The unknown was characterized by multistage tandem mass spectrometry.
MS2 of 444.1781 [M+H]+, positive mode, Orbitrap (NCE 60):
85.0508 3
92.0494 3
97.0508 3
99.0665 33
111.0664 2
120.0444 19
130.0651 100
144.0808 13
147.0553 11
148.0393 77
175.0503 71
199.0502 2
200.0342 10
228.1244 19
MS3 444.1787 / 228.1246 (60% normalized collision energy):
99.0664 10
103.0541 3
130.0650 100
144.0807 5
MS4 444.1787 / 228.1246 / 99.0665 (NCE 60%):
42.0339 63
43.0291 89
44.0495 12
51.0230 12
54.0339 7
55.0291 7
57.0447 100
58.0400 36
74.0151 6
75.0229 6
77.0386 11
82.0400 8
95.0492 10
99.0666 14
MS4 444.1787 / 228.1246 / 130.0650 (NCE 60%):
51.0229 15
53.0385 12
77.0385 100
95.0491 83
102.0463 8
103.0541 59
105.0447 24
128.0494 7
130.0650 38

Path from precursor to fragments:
C23H22N7O3+, minus C11H8N2O3 gives C12H14N5+, minus C9H7N gives C3H7N4+
C23H22N7O3+, minus C11H8N2O3 gives C12H14N5+, minus C3H6N4 gives C9H8N+
{"formula": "C23H21N7O3", "class": "Benzodiazepines", "smiles": "n1[nH]c(CCc2c[nH]c3ccccc23)nc1NC(=O)CC1NC(=O)c2ccccc2NC1=O"}
